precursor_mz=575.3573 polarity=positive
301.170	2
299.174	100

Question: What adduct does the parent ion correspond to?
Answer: [2M+Na]+
Question: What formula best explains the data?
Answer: C16H24N2O2
Question: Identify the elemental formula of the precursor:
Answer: C32H48N4NaO4+
Question: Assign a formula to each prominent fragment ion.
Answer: 299.174 C16H24N2NaO2+
Question: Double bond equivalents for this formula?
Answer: 6
Question: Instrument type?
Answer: Bruker timsTOF Pro 2
Question: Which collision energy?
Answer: 40 eV
Question: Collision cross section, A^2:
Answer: 244.8
